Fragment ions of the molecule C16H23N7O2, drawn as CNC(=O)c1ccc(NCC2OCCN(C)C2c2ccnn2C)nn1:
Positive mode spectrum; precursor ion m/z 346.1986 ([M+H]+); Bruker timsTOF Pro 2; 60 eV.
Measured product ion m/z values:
79.029 7 "C4H3N2+" | 86.060 6 "C4H8NO+" | 95.061 16 "C5H7N2+" | 96.068 19 "C5H8N2+" | 98.060 5 "C5H8NO+" | 107.061 5 "C6H7N2+" | 108.056 4 "C5H6N3+" | 109.076 4 "C6H9N2+" | 112.076 40 "C6H10NO+" | 125.071 100 "C6H9N2O+" | 134.036 3 "C6H4N3O+" | 165.078 18 "C7H9N4O+"
CCS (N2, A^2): 185.2
